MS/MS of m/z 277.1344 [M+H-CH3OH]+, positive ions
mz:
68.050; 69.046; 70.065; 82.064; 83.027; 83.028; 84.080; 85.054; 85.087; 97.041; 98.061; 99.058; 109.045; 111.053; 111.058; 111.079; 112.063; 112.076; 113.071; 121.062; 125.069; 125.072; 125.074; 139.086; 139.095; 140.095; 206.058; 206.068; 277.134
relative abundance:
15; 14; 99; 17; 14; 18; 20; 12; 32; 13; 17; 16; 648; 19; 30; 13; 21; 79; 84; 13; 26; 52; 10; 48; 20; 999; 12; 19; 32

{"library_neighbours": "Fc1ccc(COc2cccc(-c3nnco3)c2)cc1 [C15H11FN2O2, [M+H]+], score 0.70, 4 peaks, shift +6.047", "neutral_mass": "308.1536", "formula": "C16H21FN2O3", "fragments": "140.095 C7H12N2O+; 113.071 C5H9N2O+; 112.076 C6H10NO+; 109.045 C7H6F+; 70.065 C4H8N+", "diagnostic_ions": "109.045 = fluorobenzyl", "smiles": "COCCN1CCCN(C(=O)Cc2ccc(F)cc2)CC1=O", "instrument": "Bruker timsTOF Pro 2", "collision_energy": "40 eV", "ccs": "157.8"}
